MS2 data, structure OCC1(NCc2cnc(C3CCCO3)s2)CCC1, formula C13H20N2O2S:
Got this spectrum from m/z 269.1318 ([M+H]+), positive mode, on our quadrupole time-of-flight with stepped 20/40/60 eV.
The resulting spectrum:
- Tall (> 30 %): 98.007 126.000 168.048 196.080
- Medium (5–30 %): 94.030 135.068 140.017 269.132
CCS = 165.7
